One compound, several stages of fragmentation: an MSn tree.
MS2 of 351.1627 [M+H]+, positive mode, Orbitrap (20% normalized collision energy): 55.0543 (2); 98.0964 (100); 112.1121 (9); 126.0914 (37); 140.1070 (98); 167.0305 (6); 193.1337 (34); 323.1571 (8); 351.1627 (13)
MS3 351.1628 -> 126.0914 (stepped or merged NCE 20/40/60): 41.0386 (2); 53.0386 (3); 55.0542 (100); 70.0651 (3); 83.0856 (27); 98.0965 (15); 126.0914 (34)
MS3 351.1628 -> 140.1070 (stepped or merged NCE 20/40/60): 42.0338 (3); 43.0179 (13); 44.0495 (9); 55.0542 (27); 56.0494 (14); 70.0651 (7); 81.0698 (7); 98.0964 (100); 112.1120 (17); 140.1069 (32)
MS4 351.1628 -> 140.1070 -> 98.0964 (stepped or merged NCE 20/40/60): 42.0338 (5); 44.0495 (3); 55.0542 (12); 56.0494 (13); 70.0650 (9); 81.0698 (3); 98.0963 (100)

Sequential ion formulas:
C17H21F2N4O2+ -(C10H9F2N3O)-> C7H12NO+
C17H21F2N4O2+ -(C9H7F2N3O)-> C8H14NO+ -(C2H2O)-> C6H12N+
formula: C17H20F2N4O2
smiles: CC1CCCCN1C(=O)Cn1cc(COc2cc(F)cc(F)c2)nn1
